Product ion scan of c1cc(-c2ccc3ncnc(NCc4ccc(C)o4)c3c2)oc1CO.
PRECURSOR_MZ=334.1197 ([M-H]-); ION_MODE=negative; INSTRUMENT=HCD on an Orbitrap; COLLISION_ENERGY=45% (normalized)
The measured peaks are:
high [above 30% of base peak]: 168.056 / 206.072 [C13H8N3-] / 210.066 [C12H8N3O-] / 220.051 [C13H6N3O-] / 238.061 [C13H8N3O2-] / 240.077 [C13H10N3O2-]. mid [5-30%]: 192.056 [C12H6N3-] / 264.078.
